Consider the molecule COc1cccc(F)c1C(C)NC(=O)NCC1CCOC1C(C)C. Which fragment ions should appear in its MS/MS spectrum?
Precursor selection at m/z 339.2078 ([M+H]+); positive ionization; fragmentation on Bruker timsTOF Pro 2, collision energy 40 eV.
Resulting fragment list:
67.054:8[C5H7+] 83.086:9[C6H11+] 103.055:19[C8H7+] 109.101:35[C8H13+] 127.112:6[C8H15O+] 138.047:12[C8H7FO+] 144.139:10[C8H18NO+] 153.071:100[C9H10FO+]
CCS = 179.6
